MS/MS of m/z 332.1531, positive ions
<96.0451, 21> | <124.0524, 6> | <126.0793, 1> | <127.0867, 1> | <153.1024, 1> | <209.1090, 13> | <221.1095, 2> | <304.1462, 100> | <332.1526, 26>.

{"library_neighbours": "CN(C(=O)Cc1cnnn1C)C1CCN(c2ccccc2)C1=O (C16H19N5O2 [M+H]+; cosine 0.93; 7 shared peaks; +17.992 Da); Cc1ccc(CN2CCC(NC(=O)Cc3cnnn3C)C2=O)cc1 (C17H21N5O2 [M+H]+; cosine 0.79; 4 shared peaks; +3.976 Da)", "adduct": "[M+H]+", "neutral_mass": "331.1445", "candidate_formulas": "C10H26ClN5O3S (+4.0 ppm), C16H18FN5O2 (+4.1 ppm), C13H28ClFNO3P (-6.4 ppm); 43 CHNOPSFCl formulas within 10 ppm", "formula": "C16H18FN5O2", "smiles": "CN(C(=O)Cc1cnnn1C)C1CCN(c2ccccc2F)C1=O", "instrument": "Bruker timsTOF Pro 2", "collision_energy": "20 eV"}
